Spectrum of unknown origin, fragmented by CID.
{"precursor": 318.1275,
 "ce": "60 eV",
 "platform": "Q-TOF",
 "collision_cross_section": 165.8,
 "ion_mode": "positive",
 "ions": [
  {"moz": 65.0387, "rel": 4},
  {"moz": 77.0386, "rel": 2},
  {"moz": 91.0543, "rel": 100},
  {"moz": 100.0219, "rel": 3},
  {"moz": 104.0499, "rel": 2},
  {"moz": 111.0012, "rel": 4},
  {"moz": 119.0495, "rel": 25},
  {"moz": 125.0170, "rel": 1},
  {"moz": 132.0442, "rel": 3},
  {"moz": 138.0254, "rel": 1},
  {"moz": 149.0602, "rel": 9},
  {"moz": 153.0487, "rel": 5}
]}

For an [M+H]+ ion, the uncharged species has mass 318.1275 - 1.0073 = 317.1202 Da.
Of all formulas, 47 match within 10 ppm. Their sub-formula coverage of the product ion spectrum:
C9H19N9S2 -0.8 ppm, 100%
C16H19N3O2S +1.3 ppm, 100%
C13H20FN3O3S -2.3 ppm, 100%
C11H20ClN7S +4.0 ppm, 100%
C13H17F2N3O4 +4.8 ppm, 100%
NOTE: C16H19N3O2S and C9H19N9S2 tie on coverage -> reporting C16H19N3O2S (+1.3 ppm, RDBE 9)
Fragment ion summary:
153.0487 C7H9N2S+, loss of C9H11NO2
149.0602 C9H9O2+, loss of C7H11N3S
119.0495 C8H7O+, loss of C8H13N3OS
111.0012 C4H3N2S+, loss of C12H17NO2
91.0543 C7H7+, loss of C9H13N3O2S; benzyl/tropylium
Final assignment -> 1-[2-(methoxymethyl)benzoyl]-4-(1,3-thiazol-2-yl)piperazine, C16H19N3O2S, COCc1ccccc1C(=O)N1CCN(c2nccs2)CC1
